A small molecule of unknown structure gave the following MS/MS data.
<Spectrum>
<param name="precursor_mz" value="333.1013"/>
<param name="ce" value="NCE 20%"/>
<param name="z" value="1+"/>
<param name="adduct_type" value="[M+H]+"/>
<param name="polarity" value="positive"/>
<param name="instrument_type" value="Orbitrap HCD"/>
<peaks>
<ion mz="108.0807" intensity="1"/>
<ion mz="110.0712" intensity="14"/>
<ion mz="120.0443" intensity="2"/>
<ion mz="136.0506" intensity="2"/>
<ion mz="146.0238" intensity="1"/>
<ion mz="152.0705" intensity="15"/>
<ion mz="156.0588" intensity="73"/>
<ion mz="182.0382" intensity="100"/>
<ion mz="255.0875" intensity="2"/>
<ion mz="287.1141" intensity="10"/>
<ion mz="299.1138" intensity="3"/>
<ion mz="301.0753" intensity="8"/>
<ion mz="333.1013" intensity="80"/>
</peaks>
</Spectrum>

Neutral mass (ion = [M+H]+): 333.1013 - 1.0073 = 332.0940 Da.
For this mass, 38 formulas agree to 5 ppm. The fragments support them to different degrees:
C15H16N4O3S -0.9 ppm, 100%
C9H17N8O2PS +2.2 ppm, 91%
C12H14F2N4O5 +2.4 ppm, 90%
C12H17FN4O4S -4.3 ppm, 90%
The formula C15H16N4O3S best accounts for the observed fragments, at -0.9 ppm and RDBE 10.
Fragment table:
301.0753 C14H13N4O2S+, loss of methanol (CH4O)
287.1141 C14H15N4O3+, loss of CH2S
182.0382 C7H8N3OS+, loss of C8H9NO2
156.0588 C6H10N3S+, loss of C9H7NO3
152.0705 C8H10NO2+, loss of C7H7N3OS
110.0712 C5H8N3+, loss of C10H9NO3S
Annotated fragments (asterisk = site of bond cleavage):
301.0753 *C(=O)c1ccc(NC(=O)Nc2c3c(nn2C)CSC3)cc1
182.0382 *C(=O)Nc1c2c(nn1C)CSC2
156.0588 *Nc1c2c(nn1C)CSC2
152.0705 *Nc1ccc(C(=O)OC)cc1
Conclusion: methyl 4-{[(2-methyl-2,6-dihydro-4H-thieno[3,4-c]pyrazol-3-yl)carbamoyl]amino}benzoate, C15H16N4O3S, COC(=O)c1ccc(NC(=O)Nc2c3c(nn2C)CSC3)cc1.
